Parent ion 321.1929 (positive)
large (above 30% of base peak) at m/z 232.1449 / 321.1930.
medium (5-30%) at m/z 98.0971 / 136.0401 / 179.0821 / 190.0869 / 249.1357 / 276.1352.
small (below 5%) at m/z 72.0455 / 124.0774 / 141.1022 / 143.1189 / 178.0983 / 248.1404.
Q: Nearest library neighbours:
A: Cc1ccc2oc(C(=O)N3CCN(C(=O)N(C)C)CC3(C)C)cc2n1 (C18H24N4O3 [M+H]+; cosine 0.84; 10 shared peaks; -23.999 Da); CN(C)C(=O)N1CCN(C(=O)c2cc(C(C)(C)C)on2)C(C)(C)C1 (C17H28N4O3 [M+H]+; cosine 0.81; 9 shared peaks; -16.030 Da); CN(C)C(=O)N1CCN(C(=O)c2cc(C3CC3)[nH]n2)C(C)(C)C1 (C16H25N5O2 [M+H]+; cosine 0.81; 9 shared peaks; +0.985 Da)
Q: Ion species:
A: [M+H]+
Q: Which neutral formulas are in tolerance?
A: C13H25FN4O4 (-1.1 ppm), C16H24N4O3 (+2.4 ppm), C15H29ClN2O3 (-3.3 ppm), C15H28O7 (+6.6 ppm), C9H21FN10O2 (+7.3 ppm); 18 CHNOPSFCl formulas within 10 ppm
Q: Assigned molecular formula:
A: C16H24N4O3
Q: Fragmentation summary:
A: 276.1352 C14H18N3O3+; 232.1449 C13H18N3O+; 190.0869 C11H12NO2+
Q: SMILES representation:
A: CN(C)C(=O)N1CCN(C(=O)c2ccn(C)c(=O)c2)C(C)(C)C1
Q: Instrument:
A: Bruker timsTOF Pro 2
Q: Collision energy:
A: 20 eV
Q: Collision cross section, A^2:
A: 173.6
